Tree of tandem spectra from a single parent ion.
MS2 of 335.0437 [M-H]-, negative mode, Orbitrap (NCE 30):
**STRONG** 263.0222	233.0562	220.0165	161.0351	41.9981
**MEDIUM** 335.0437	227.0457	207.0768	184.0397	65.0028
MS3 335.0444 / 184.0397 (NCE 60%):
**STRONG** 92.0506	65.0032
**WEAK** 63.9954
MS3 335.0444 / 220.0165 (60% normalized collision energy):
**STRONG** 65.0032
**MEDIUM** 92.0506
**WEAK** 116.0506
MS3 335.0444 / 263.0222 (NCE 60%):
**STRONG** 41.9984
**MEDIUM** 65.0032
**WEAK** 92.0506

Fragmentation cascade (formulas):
C15H12ClN2O5-, minus C4H6ClNO3 gives C11H6NO2-
C15H12ClN2O5-, minus C4H5NO3 gives C11H7ClNO2-
C15H12ClN2O5-, minus C3H4O2 gives C12H8ClN2O3-
- Elemental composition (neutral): C15H13ClN2O5
- Identify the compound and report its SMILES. O=C(O)CCNC(=O)c1ccc(NC(=O)c2ccc(Cl)o2)cc1
- What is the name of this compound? 3-{[4-(5-chlorofuran-2-amido)phenyl]formamido}propanoic acid
